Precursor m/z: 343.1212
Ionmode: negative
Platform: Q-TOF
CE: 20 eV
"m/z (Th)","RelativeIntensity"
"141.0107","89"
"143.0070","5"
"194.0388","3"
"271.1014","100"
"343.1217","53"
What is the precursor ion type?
[M-H]-
Formula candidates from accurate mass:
C14H26F2O3S2 (-1.9 ppm), C19H21ClN2O2 (-2.0 ppm), C10H23ClFN6O2P (-2.3 ppm), C17H20ClF3N2 (+5.1 ppm), C11H22ClFN4O5 (+6.4 ppm); 71 CHNOPSFCl formulas within 10 ppm
State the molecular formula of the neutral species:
C19H21ClN2O2
Formula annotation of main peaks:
271.1014 C16H16ClN2-; 141.0107 C7H6ClO-
Write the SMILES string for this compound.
Cc1cc(OC(C)C(=O)Nc2cccc3c2CNCC3)ccc1Cl
